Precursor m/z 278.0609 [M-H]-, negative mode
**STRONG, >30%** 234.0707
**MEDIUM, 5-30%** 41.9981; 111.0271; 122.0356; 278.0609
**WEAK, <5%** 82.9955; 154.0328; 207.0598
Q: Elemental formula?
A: C12H13N3O3S
Q: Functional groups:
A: carboxylic acid; amide; thiophene; pyrazole
Q: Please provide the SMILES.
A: Cc1cc(C(=O)Nc2cnn(CC(=O)O)c2)sc1C
Q: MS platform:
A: Orbitrap ID-X
Q: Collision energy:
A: NCE 20%
